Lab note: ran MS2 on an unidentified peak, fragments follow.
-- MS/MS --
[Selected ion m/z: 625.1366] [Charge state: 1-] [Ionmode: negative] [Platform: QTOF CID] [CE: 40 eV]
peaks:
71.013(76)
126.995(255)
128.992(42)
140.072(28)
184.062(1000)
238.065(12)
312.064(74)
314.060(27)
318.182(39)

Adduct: [2M-H]-
Neutral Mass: 313.0717
Precursor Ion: C28H31Cl2N2O10-
Fragments: 312.064 C14H15ClNO5-, 184.062 C8H10NO4-, 126.995 C6H4ClO-, 71.013 C3H3O2-
Formula: C14H16ClNO5
Rdbe: 7
Groups: carboxylic acid, amide, benzene ring, morpholine, aryl chloride
Smiles: O=C(O)C1COCCN1C(=O)CCOc1ccc(Cl)cc1
